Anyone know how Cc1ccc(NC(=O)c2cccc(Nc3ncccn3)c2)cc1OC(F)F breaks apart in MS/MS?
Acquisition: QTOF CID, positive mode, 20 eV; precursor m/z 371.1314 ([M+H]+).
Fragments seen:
198.0671 <1.000> 303.1245 <0.463> 331.1198 <0.057> 351.1246 <0.062> 371.1319 <0.755>
Ion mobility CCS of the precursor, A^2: 182.8
